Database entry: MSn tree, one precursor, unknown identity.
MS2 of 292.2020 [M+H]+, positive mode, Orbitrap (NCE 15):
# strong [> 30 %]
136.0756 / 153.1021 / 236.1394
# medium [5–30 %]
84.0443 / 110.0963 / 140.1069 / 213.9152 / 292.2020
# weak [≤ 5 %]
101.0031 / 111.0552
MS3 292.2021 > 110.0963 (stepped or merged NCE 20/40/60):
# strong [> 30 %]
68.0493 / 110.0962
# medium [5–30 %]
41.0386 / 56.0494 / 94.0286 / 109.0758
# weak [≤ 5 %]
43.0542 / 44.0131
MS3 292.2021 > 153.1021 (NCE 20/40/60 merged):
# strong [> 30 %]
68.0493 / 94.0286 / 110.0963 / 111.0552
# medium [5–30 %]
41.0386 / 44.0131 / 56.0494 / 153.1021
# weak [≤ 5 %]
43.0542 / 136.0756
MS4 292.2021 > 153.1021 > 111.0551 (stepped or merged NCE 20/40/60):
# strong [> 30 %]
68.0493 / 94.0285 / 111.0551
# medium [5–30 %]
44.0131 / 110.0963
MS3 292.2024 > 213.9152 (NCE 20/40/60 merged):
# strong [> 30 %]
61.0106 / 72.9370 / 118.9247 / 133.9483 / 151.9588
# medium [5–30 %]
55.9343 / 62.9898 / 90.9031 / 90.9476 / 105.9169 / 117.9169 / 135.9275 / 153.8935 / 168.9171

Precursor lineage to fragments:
C16H26N3O2+ -(C9H14N2O2)-> C7H12N+
C16H26N3O2+ -(C8H13NO)-> C8H13N2O+ -(C3H6)-> C5H7N2O+
Formula: C16H25N3O2
Smiles: c1cc(C(=O)NC2CC(=O)N(C(C)(C)C)C2)n(C(C)C)c1
Name: N-(1-tert-butyl-5-oxopyrrolidin-3-yl)-1-(propan-2-yl)-1H-pyrrole-2-carboxamide
